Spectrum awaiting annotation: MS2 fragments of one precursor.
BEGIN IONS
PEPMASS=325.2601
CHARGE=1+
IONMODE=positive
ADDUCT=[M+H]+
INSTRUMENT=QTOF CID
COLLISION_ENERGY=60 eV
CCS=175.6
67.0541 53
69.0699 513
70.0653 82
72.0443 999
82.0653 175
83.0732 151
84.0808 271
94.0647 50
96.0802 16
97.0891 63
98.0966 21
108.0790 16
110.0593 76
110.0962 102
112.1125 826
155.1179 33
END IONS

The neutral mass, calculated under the [M+H]+ assumption, is 325.2601 - 1.0073 = 324.2528 Da.
Formula: C17H32N4O2, +0.9 ppm, RDBE 4 (one of 7 candidates at 10 ppm).
The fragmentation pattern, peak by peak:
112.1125 C7H14N+, loss of C10H19N3O2
110.0962 C7H12N+, loss of C10H21N3O2
84.0808 C5H10N+, loss of C12H23N3O2; tetrahydropyridinium (piperidine type)
83.0732 C5H9N+, loss of C12H24N3O2
82.0653 C5H8N+, loss of C12H25N3O2
72.0443 C3H6NO+, loss of C14H27N3O
69.0699 C5H9+, loss of C12H24N4O2
Fragment-to-structure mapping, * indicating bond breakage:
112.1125 *C1CCN(C)CC1C
110.0962 *C1CCN(C)CC1C
83.0732 *C1CCCN(*)C1
82.0653 *C1CCCN(*)C1
Structure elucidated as CC1CN(C)CCC1N(C)C(=O)C1CCCN(C(=O)N(C)C)C1; its formula is C17H32N4O2.
